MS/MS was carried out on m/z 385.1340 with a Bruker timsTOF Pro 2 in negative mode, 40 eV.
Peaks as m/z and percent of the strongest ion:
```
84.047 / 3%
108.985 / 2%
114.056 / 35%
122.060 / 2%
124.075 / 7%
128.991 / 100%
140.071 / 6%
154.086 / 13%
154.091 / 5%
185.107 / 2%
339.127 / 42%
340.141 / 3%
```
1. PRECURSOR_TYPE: [M+HCOO]-
2. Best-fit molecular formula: C17H22ClFN2O2
3. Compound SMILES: CCN1CCC(NC(=O)C2CCOC2)C1c1ccc(Cl)c(F)c1
